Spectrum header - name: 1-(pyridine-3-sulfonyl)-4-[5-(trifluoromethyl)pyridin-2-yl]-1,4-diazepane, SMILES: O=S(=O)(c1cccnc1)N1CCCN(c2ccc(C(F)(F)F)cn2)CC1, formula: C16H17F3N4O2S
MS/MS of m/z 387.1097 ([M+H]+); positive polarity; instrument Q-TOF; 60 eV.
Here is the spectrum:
ABUNDANT (30-100%): 170.065, 155.044, 189.064 [C8H8F3N2+], 82.065 [C5H8N+], 182.066, 175.048 [C7H6F3N2+], 169.057 [C8H7F2N2+], 187.048 [C8H6F3N2+]
LESS ABUNDANT (5-30%): 127.023, 177.063 [C7H8F3N2+], 78.034 [C5H4N+], 181.058, 128.031 [C6H4F2N+], 201.064 [C9H8F3N2+], 68.050 [C4H6N+], 146.021 [C6H3F3N+]
CCS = 179.7
